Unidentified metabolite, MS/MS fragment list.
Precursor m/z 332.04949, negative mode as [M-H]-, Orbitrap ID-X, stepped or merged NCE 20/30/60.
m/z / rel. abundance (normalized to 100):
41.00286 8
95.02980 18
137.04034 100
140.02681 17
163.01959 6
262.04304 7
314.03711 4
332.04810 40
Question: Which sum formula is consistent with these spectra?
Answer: C17H13ClFNO3
Question: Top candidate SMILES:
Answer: Cc1ccc(Cl)cc1NC(=O)C(=O)C=C(O)c1ccc(F)cc1
Question: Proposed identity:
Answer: SEC inhibitor KL-2
